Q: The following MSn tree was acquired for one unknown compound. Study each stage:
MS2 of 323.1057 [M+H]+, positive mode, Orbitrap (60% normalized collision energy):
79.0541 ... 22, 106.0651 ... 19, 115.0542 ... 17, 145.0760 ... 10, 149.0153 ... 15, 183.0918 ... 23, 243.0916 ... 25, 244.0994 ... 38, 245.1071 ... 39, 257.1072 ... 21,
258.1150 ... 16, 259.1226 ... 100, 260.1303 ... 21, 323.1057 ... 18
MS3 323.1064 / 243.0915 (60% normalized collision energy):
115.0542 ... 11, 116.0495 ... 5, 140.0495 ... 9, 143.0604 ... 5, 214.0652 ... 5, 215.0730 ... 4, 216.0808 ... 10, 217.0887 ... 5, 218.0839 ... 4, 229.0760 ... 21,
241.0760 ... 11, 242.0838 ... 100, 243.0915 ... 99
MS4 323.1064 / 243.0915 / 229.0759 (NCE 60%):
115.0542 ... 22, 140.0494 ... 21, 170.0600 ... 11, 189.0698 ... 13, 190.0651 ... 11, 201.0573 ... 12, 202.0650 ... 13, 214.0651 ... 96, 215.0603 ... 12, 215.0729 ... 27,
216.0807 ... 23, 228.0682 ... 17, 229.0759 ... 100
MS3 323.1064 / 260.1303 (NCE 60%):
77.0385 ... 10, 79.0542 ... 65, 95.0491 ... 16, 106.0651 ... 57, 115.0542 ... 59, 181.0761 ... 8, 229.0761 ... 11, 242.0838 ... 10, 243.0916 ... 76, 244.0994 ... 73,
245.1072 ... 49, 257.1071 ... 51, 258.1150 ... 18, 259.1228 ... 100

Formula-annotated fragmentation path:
C18H16ClN4+, minus CH5ClN2 gives C17H11N2+, minus CH2 gives C16H9N2+
FORMULA: C18H15ClN4
SMILES: Cc1cc2c(cc1Cl)Nc1cc(-c3ccccc3)nnc1N2C
